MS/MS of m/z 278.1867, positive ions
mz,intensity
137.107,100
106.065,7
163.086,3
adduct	[M+H]+
neutral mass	277.1790
formula	C15H23N3O2
fragments	137.107 C8H13N2+, 106.065 C7H8N+
smiles	N(CC1CCOCC1)C(=O)N(C)C(C)c1ccccn1
instrument	Orbitrap ID-X
collision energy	20% (normalized)
